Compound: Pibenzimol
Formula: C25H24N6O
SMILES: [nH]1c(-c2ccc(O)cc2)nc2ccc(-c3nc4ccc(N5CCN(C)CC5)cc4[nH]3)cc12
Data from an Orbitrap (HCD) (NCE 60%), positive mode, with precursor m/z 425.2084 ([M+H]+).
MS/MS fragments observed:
above 30% of base peak: m/z 58.065	70.065	72.080	106.065	131.060	133.076	326.116	340.121	354.135	366.135	368.150	425.209
5-30%: m/z 56.049	104.049	236.081	339.124
